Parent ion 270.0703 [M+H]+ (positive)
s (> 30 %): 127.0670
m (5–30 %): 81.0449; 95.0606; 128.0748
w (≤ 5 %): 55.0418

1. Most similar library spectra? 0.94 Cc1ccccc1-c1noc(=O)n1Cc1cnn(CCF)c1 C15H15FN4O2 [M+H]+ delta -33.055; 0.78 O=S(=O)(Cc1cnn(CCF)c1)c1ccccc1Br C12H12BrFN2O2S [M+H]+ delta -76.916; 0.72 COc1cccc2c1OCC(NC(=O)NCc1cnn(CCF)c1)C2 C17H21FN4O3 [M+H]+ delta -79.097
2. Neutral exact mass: 269.0634
3. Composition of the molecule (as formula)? C11H12FN3O2S
4. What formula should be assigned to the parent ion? C11H13FN3O2S+
5. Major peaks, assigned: 128.0748 C6H9FN2+, 127.0670 C6H8FN2+, 95.0606 C5H7N2+, 81.0449 C4H5N2+
6. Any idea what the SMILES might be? O=S(=O)(Cc1cnn(CCF)c1)c1ccccn1
7. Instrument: Orbitrap ID-X
8. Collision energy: 30% (normalized)
